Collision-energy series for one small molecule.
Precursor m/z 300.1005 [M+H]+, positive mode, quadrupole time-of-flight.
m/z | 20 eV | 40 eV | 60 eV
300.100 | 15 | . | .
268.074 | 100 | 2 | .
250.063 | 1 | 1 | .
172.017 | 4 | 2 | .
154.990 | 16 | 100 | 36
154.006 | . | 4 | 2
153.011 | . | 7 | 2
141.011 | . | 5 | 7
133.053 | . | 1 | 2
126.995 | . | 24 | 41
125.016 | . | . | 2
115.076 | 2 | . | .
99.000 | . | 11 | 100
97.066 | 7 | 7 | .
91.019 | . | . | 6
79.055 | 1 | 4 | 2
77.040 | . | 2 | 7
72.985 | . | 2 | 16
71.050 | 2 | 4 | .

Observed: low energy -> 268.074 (C13H15ClNO3+) base peak; high energy -> 99.000 (C5H4Cl+) base peak.
Q: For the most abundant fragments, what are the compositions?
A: 268.074 C13H15ClNO3+, 154.990 C7H4ClO2+, 126.995 C6H4ClO+, 99.000 C5H4Cl+
Q: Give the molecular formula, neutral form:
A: C14H18ClNO4
Q: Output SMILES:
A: COCC(NC(=O)c1ccc(Cl)c(O)c1)C1CCCO1
Q: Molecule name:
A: 4-chloro-3-hydroxy-N-[2-methoxy-1-(oxolan-2-yl)ethyl]benzamide
